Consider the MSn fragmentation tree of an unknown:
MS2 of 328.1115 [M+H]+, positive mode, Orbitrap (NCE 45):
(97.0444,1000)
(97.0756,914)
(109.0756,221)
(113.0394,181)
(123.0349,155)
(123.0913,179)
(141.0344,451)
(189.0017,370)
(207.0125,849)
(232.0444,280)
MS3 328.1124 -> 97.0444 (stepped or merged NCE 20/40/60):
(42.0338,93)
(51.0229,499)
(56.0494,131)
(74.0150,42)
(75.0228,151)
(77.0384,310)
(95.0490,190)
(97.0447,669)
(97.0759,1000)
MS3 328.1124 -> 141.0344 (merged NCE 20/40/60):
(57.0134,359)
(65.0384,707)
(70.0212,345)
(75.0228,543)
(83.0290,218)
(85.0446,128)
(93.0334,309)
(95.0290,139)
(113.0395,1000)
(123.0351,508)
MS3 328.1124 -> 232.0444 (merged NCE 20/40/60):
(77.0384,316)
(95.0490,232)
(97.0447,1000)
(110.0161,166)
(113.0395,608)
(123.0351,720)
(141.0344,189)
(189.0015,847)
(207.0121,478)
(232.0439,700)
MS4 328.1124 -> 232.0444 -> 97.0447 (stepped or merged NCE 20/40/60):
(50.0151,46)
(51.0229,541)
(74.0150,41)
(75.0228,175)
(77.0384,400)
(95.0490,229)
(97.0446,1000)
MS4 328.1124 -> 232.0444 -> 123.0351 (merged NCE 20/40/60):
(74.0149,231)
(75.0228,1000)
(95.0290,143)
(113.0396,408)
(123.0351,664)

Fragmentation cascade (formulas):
C14H19FN3O3S+ -(C8H13N3O3S)-> C6H6F+
C14H19FN3O3S+ -(C5H8N2)-> C9H11FNO3S+ -(C3H5NO3S)-> C6H6F+
Formula: C14H18FN3O3S
What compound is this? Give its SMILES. COc1ccc(F)cc1S(=O)(=O)NCCn1nc(C)cc1C
